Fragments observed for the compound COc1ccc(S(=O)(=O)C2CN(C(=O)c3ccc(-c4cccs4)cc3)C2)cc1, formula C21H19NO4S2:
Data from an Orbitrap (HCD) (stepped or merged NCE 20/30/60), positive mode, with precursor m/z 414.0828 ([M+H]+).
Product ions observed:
strong (>30%): 187.0211 [C11H7OS+]
medium (5-30%): 159.0261 [C10H7S+] 115.0538 414.0833 [C21H20NO4S2+]
weak (<5%): 186.0219 177.0366
